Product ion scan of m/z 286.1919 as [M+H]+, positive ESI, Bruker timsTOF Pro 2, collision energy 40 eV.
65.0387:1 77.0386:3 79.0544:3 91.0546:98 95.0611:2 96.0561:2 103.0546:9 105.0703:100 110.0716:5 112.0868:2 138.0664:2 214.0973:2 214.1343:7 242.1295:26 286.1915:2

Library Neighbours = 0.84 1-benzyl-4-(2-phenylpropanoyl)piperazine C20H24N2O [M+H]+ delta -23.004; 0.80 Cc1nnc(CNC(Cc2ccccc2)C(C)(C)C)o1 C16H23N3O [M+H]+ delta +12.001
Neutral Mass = 285.1841
Formula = C17H23N3O
Precursor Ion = C17H24N3O+
Fragments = 242.1295 C14H16N3O+, 214.1343 C13H16N3+, 110.0716 C5H8N3+, 79.0544 C6H7+, 77.0386 C6H5+
Groups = amide; benzene ring; pyrazole
Smiles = CCn1cc(NC(=O)C(CC)(CC)c2ccccc2)cn1
